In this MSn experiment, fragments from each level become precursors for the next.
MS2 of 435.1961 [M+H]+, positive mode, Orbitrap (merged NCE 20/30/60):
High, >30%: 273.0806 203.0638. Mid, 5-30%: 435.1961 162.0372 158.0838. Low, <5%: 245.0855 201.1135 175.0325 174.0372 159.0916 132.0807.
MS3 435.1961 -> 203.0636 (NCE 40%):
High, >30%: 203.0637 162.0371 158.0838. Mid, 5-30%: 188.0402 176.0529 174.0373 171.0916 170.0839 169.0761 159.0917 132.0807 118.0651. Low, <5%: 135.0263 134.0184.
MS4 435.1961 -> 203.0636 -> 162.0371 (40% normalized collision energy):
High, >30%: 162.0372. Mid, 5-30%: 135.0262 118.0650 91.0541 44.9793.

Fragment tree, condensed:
C23H27N6OS+ -(C12H16N4O)-> C11H11N2S+ -(C2H3N)-> C9H8NS+
1. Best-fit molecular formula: C23H26N6OS
2. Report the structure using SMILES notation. Cc1ccc(N2CCn3c(SCC(=O)N4CCN(c5ccccc5)CC4)nnc32)cc1
